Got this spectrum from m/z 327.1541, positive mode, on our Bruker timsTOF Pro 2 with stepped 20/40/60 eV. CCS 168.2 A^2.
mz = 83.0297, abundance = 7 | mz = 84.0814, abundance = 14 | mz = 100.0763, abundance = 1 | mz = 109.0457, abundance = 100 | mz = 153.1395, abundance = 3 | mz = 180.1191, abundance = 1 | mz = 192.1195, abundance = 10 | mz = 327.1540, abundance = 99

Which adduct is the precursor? [M+H]+
What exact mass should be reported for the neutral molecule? 326.1464
Formulas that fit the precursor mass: C17H27O2PS (-0.4 ppm), C16H23FN2O2S (+1.2 ppm), C11H18N8O4 (+5.3 ppm), C9H20F2N8OS (+5.9 ppm), C16H18N6O2 (-7.1 ppm); 44 CHNOPSFCl formulas within 10 ppm
Composition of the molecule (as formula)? C16H23FN2O2S
Diagnostic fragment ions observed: 109.0457 = fluorobenzyl
What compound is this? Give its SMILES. O=S(=O)(Cc1ccc(F)cc1)N1CCCC1CN1CCCC1
